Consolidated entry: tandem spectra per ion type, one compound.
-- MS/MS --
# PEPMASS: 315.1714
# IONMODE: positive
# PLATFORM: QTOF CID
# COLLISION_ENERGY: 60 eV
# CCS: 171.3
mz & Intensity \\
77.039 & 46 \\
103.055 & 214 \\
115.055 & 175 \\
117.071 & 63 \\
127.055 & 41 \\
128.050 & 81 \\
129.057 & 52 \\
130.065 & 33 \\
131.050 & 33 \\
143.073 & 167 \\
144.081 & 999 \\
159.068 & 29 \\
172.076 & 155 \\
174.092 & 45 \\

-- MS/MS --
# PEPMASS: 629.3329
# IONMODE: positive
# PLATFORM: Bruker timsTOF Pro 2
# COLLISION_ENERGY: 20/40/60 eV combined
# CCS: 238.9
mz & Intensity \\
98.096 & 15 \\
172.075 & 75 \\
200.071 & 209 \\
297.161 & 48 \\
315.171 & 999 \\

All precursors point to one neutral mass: 314.1641 from 315.1714 as [M+H]+; 314.1628 from 629.3329 as [2M+H]+.
Question: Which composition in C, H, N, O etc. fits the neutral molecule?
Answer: C18H22N2O3
Question: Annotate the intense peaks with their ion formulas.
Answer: from the [2M+H]+ precursor, 315.171 C18H23N2O3+; 297.161 C18H21N2O2+; 200.071 C12H10NO2+; 172.075 C11H10NO+
Question: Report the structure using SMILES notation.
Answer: Cc1c(C(=O)N2CCCC(C)(O)C2)c2ccccc2n(C)c1=O
